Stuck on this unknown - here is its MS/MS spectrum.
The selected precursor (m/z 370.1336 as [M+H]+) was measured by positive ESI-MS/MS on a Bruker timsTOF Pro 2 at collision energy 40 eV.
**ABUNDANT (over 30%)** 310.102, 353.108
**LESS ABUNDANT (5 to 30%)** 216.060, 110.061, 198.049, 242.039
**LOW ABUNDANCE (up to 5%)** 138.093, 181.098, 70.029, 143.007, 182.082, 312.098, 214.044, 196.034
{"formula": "C17H21ClFN3O3", "smiles": "NC(=O)N1CCC(C(=O)N2CCOC(c3ccc(F)c(Cl)c3)C2)CC1"}
